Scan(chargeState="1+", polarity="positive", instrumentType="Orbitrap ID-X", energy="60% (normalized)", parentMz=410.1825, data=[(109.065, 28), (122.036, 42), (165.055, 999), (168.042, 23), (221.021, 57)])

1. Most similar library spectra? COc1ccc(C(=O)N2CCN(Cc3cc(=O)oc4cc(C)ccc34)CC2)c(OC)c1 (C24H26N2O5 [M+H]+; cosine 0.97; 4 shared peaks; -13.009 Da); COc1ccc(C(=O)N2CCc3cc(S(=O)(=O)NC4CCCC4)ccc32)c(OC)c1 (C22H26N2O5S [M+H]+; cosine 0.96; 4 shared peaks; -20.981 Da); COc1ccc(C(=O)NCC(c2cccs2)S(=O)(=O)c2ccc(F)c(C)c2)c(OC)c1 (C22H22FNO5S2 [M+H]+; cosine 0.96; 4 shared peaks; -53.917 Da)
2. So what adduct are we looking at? [M+H]+
3. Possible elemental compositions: C21H23N5O4 (+0.5 ppm), C10H26ClF2N9O4 (-3.0 ppm), C21H26ClF2N3O (+4.8 ppm); 54 CHNOPSFCl formulas within 5 ppm
4. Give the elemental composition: C21H23N5O4
5. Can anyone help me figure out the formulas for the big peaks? 165.055 C9H9O3+
6. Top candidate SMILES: COc1ccc(C(=O)Nc2cc(C3CC3)nn2-c2nc(=O)c(C)c(C)[nH]2)c(OC)c1
